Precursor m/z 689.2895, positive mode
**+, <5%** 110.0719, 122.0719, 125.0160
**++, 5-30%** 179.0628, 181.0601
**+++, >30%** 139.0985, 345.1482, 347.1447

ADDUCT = [2M+H]+
FORMULA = C18H21ClN4O
FRAGMENTS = 345.1482 C18H22ClN4O+; 179.0628 C11H12Cl+; 139.0985 C6H11N4+
SMILES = O=C(NCc1nncn1C1CC1)C1(c2cccc(Cl)c2)CCCC1
NAME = 1-(3-chlorophenyl)-N-[(4-cyclopropyl-4H-1,2,4-triazol-3-yl)methyl]cyclopentane-1-carboxamide
INSTRUMENT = Bruker timsTOF Pro 2
COLLISION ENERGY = 20/40/60 eV combined
CCS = 251.3
